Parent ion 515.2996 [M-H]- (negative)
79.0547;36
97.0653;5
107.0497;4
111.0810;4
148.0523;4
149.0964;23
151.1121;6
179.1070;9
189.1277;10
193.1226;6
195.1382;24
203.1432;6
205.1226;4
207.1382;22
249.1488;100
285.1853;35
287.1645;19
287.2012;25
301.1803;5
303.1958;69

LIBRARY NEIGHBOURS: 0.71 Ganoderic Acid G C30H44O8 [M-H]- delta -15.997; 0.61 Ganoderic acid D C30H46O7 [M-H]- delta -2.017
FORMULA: C30H44O7
FRAGMENTS: 303.1958 C19H27O3-; 287.2012 C19H27O2-; 285.1853 C19H25O2-; 249.1488 C15H21O3-; 207.1382 C13H19O2-; 195.1382 C12H19O2-; 149.0964 C10H13O-; 79.0547 C6H7-
NP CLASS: Terpenoids; Triterpenoids
SMILES: CC(CC(=O)CC(C)C1CC(=O)C2(C)C3=C(C(=O)CC12C)C1(C)CCC(O)C(C)(C)C1CC3O)C(=O)O
NAME: Ganoderic acid B
REPORTED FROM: Ganoderma lucidum, Ganoderma sinense
INSTRUMENT: Orbitrap ID-X
COLLISION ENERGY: NCE 60%
